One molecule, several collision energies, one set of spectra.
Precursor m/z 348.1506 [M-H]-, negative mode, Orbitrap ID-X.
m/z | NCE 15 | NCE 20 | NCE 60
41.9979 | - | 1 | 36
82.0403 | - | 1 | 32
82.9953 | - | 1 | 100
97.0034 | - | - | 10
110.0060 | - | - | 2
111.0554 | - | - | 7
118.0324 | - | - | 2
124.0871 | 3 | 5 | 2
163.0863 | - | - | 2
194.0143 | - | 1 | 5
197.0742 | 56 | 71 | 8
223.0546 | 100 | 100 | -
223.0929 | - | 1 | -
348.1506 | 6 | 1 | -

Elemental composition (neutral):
C16H23N5O2S
Identify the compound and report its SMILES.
CCCn1nccc1NC(=O)NC(CC)C(=O)NCc1cccs1
